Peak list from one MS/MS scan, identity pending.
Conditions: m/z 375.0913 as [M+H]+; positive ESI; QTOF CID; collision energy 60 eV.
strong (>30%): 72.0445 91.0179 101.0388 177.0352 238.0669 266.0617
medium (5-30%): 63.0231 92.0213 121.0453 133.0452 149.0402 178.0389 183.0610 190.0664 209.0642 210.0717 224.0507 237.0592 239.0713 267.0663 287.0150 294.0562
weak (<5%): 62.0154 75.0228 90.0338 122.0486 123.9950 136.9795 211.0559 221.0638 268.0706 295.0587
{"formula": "C19H16ClFN2O3", "smiles": "Cc1c(C(=O)Nc2cc(C(=O)N(C)C)ccc2Cl)oc2c(F)cccc12", "name": "N-[2-chloro-5-(dimethylcarbamoyl)phenyl]-7-fluoro-3-methyl-1-benzofuran-2-carboxamide"}
